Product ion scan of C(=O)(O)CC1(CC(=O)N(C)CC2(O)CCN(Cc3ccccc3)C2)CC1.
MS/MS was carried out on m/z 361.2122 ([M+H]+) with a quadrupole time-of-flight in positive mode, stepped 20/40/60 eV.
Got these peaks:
<peaks>
    91.0545:0.79 C7H7+
    160.1126:0.05 C11H14N+
    172.1126:0.45 C12H14N+
    221.1654:0.06 C13H21N2O+
    343.2024:0.03 C20H27N2O3+
    361.2131:1.00 C20H29N2O4+
</peaks>
